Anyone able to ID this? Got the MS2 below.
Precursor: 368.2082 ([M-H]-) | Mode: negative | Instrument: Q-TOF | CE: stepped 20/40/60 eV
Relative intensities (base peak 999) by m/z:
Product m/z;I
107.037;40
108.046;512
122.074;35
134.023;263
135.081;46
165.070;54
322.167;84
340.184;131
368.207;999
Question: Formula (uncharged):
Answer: C20H27N5O2
Question: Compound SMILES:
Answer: CCOc1ccccc1NC(=O)CN1CCCC(c2nncn2C2CC2)C1
